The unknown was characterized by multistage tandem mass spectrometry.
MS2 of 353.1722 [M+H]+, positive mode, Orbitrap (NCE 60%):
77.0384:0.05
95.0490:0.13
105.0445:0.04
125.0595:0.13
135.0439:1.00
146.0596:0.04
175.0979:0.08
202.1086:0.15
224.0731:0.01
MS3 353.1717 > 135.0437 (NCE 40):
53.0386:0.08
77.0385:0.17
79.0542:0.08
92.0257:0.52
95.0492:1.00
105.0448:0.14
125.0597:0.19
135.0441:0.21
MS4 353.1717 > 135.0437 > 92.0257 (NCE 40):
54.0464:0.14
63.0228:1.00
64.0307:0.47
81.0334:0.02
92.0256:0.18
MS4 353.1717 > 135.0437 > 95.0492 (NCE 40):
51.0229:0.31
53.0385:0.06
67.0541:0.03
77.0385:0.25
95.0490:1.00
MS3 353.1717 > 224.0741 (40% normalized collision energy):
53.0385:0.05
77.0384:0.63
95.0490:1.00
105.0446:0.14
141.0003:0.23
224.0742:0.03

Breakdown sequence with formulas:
C18H21N6O2+ -(C10H14N6)-> C8H7O2+ -(C2H3O)-> C6H4O+
C18H21N6O2+ -(C10H14N6)-> C8H7O2+ -(C2O)-> C6H7O+
1. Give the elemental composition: C18H20N6O2
2. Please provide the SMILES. CCc1nc(C2CN(C(=O)c3ccc(OC)cc3)Cc3cn[nH]c32)n[nH]1
3. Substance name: 3-ethyl-5-[5-(4-methoxybenzoyl)-2H,4H,5H,6H,7H-pyrazolo[4,3-c]pyridin-7-yl]-4H-1,2,4-triazole
